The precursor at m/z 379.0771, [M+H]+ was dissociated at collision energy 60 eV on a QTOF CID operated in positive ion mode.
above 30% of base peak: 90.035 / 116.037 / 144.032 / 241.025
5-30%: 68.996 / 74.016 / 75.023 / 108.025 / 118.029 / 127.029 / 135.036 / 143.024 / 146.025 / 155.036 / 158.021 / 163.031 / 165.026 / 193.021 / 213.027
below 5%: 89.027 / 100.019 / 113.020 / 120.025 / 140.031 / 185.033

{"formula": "C15H9F3N6O3", "smiles": "Cc1nc(Cc2noc(-c3ccc(-c4noc(C(F)(F)F)n4)cc3)n2)no1"}
